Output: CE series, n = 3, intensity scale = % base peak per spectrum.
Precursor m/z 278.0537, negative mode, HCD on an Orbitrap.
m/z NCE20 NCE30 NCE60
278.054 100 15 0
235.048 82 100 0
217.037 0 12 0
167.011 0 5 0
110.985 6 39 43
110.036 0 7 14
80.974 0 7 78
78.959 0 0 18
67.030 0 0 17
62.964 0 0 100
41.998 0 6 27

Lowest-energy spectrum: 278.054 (C8H13N3O6P-) on top. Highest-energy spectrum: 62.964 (O2P-) on top.
Ion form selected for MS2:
[M-H]-
State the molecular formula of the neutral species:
C8H14N3O6P
Identify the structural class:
Organoheterocyclic compounds > Diazines > Pyrimidines and pyrimidine derivatives
What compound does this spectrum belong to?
Cidofovir
Structure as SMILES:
Nc1ccn(CC(CO)OCP(=O)(O)O)c(=O)n1
